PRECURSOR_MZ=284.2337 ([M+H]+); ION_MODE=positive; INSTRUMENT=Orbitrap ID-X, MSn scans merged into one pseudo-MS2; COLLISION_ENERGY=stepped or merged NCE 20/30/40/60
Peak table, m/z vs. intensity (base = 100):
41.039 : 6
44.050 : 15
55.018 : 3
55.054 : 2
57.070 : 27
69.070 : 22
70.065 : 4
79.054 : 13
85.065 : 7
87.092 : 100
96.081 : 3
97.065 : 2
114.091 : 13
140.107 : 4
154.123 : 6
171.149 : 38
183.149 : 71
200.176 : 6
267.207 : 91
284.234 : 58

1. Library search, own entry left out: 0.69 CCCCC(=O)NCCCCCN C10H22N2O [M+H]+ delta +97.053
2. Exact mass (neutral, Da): 283.2260
3. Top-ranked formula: C15H29N3O2
4. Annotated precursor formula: C15H30N3O2+
5. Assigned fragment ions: 267.207 C15H27N2O2+, 183.149 C10H19N2O+, 171.149 C9H19N2O+, 114.091 C6H12NO+, 87.092 C4H11N2+, 69.070 C5H9+, 57.070 C4H9+, 44.050 C2H6N+
6. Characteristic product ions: 57.070 = butyl cation
7. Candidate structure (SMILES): C1CN(C(=O)CC(C)C)CCN1C(=O)CCCCCN
